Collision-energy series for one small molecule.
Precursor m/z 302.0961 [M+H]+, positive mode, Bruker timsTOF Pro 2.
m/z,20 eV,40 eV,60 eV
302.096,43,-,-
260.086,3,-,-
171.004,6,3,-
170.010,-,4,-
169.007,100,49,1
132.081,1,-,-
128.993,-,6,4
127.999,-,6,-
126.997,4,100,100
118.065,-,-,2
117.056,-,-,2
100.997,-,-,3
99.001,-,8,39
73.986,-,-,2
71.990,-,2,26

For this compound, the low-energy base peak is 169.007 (C6H5N2O2S+) and the high-energy base peak is 126.997 (C4H3N2OS+).
For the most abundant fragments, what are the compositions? 169.007 C6H5N2O2S+; 126.997 C4H3N2OS+; 99.001 C3H3N2S+. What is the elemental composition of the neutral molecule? C15H15N3O2S. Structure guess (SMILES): CC(=O)Nc1nc(C(=O)N2c3ccccc3CC2C)cs1.
